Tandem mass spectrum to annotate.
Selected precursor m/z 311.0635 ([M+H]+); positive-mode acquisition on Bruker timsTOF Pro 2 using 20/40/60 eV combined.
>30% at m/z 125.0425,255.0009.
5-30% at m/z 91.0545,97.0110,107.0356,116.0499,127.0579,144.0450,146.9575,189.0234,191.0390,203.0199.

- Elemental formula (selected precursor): C12H15N4O2S2+
- Which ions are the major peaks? 255.0009 C8H7N4O2S2+; 146.9575 C4H3O2S2+; 125.0425 C7H9S+
- Precursor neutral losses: C4H8 (butene) to 255.0009
- Elemental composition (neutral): C12H14N4O2S2
- Propose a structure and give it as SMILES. c1cc(C(C)(C)C)sc1S(=O)(=O)Nc1[nH]ncc1C#N
